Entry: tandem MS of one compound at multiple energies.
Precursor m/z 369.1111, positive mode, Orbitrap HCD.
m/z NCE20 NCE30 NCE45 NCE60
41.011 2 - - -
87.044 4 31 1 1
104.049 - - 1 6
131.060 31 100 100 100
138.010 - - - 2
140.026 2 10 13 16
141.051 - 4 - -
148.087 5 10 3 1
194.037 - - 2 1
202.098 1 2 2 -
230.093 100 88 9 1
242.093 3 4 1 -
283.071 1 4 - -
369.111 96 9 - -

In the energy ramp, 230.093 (C12H12N3O2+) starts as the base peak and 131.060 (C8H7N2+) ends as it.
Question: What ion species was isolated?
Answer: [M+H]+
Question: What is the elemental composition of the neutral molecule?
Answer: C19H17ClN4O2
Question: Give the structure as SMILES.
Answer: O=C(NCc1nc2ccccc2[nH]1)C1CC(=O)N(c2ccc(Cl)cc2)C1
